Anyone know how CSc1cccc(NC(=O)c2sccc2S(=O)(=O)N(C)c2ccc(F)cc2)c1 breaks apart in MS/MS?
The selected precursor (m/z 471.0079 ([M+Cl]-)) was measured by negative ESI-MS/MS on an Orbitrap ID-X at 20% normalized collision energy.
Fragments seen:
206.0434 (98), 270.0052 (100), 435.0300 (25)
